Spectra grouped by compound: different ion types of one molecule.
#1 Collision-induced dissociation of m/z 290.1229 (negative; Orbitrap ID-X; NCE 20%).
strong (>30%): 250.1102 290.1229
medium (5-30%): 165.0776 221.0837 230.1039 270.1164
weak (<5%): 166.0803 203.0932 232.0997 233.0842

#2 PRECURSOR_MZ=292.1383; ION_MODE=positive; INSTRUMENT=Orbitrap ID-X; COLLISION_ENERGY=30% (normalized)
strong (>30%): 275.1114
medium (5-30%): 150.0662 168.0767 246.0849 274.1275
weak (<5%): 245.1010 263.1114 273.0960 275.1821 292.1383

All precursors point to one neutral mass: 291.1302 from 290.1229 as [M-H]-, 291.1310 from 292.1383 as [M+H]+.
formula	C11H16F3N5O
fragments	from the [M+H]+ precursor, 275.1114 C11H14F3N4O+; 274.1275 C11H15F3N5+; 246.0849 C10H11F3N3O+; 150.0662 C7H8N3O+
smiles	NCCC(NC(=O)c1n[nH]c2c1CNCC2)C(F)(F)F
